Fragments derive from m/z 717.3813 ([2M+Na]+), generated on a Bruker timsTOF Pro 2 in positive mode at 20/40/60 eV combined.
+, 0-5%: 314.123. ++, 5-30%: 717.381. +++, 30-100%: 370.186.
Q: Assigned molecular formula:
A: C17H25N5O3
Q: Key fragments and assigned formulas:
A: 370.186 C17H25N5NaO3+
Q: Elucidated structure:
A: COC1CC(c2nc(C)no2)N(C(=O)c2cc(C)n(C(C)(C)C)n2)C1
